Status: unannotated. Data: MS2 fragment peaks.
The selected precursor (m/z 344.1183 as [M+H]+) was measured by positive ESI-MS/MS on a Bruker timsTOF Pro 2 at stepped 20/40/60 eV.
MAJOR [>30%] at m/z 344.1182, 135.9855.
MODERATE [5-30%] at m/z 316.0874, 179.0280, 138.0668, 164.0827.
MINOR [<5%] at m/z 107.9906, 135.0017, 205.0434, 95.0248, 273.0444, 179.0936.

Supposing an [M+H]+ ion, M works out to 344.1183 - 1.0073 = 343.1110 Da.
A 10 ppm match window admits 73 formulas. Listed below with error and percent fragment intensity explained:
C13H18FN5O3S -1.2 ppm, 99%
C10H16F3N5O5 +2.0 ppm, 92%
C16H17N5O2S +2.1 ppm, 100%
C14H22N3O3PS -2.7 ppm, 81%
C15H22ClN3O2S -3.2 ppm, 81%
Equal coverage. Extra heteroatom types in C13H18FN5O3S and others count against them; C16H17N5O2S stands (+2.1 ppm, RDBE 11).
Consistent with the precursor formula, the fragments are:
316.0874 C14H14N5O2S+, loss of ethylene (C2H4)
179.0280 C8H7N2OS+, loss of C8H11N3O
164.0827 C8H10N3O+, loss of C8H8N2OS
138.0668 C6H8N3O+, loss of C10H10N2OS
135.9855 C6H2NOS+, loss of C10H16N4O
Likely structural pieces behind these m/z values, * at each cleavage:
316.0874 *Oc1ccnc(N2CCN(C(=O)c3sccc3C#N)CC2)n1
138.0668 *N(*)c1nccc(OCC)n1
135.9855 *C(=O)c1sccc1C#N
Identified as CCOc1ccnc(N2CCN(C(=O)c3sccc3C#N)CC2)n1 (molecular formula C16H17N5O2S).
